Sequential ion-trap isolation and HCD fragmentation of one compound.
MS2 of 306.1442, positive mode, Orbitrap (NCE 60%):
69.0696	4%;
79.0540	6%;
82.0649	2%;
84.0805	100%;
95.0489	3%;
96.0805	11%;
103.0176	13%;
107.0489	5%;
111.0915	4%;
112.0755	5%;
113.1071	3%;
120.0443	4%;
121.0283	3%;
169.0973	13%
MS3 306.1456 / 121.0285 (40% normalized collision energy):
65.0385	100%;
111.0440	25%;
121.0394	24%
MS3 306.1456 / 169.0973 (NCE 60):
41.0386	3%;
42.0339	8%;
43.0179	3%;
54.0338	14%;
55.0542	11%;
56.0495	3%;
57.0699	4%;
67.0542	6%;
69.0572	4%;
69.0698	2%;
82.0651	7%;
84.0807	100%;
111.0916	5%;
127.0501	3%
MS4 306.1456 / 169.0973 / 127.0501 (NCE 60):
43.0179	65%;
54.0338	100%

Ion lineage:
C15H20N3O4+, minus C8H15N3O2 gives C7H5O2+
C15H20N3O4+, minus C7H7NO2 gives C8H13N2O2+, minus C3H6 gives C5H7N2O2+
Which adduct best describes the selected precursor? [M+H]+
Empirical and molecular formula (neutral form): C15H19N3O4
SMILES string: CC1CCNC(=O)C1NC(=O)COc1ccc(C(N)=O)cc1
